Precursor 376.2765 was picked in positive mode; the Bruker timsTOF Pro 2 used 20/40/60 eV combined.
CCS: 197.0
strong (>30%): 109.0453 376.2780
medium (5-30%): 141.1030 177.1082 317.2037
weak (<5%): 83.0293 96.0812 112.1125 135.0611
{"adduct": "[M+H]+", "diagnostic_ions": "109.0453 = fluorobenzyl", "formula": "C22H34FN3O", "groups": "amide, secondary amine, tertiary amine, benzene ring, piperidine, aryl fluoride", "smiles": "CC(C)NC1CCN(CC(=O)NC(c2ccc(F)cc2)C2CCCC2)CC1", "name": "N-[cyclopentyl(4-fluorophenyl)methyl]-2-{4-[(propan-2-yl)amino]piperidin-1-yl}acetamide"}
